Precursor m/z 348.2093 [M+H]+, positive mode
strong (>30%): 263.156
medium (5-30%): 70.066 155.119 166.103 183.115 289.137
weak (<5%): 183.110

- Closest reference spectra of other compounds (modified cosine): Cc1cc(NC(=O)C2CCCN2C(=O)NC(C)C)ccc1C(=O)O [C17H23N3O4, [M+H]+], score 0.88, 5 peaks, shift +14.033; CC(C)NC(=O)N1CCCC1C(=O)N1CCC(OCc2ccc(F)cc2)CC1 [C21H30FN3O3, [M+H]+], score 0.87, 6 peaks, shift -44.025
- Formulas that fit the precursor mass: C14H29F4N3S (+0.6 ppm), C19H26FN3O2 (+3.2 ppm), C14H29N5O3S (+8.4 ppm), C18H34ClNOS (-8.5 ppm); 27 CHNOPSFCl formulas within 10 ppm
- Best-fit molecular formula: C19H26FN3O2
- Can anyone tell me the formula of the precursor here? C19H27FN3O2+
- Major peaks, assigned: 263.156 C15H20FN2O+; 155.119 C8H15N2O+; 70.066 C4H8N+
- Single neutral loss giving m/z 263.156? C4H7NO
- Which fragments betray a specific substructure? 70.066 = pyrrolinium (proline/pyrrolidine immonium)
- Calculate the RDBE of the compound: 8
- Structure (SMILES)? c1(F)ccc(C2CCN(C(=O)C3CCCN3C(=O)NC(C)C)C2)cc1
- Instrument: Bruker timsTOF Pro 2
- Energy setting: 20 eV
- Collision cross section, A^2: 189.1
